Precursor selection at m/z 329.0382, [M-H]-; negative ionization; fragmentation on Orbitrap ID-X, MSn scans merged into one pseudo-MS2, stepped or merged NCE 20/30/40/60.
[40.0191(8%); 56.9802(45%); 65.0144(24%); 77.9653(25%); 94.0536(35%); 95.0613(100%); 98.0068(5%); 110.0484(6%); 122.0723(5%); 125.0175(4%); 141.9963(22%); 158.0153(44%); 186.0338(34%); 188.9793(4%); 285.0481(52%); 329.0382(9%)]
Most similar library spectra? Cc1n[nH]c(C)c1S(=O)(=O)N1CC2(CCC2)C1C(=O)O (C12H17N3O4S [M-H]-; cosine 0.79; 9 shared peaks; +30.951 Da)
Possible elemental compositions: C11H14N4O4S2 (-0.5 ppm), C12H12F5O3P (+3.2 ppm), C10H9F2N6O3P (+3.9 ppm), C8H15FN4O5S2 (-4.0 ppm); 55 CHNOPSFCl formulas within 5 ppm
From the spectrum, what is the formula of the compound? C11H14N4O4S2
Q: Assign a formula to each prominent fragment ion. 285.0481 C10H13N4O2S2-, 186.0338 C6H8N3O2S-, 158.0153 C5H6N2O2S-, 141.9963 C5H4NO2S-, 95.0613 C5H7N2-, 94.0536 C5H6N2-, 77.9653 NO2S-, 40.0191 C2H2N-
Which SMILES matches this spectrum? O=S(=O)(NCCc1nc(C(=O)O)cs1)c1c(C)n[nH]c1C
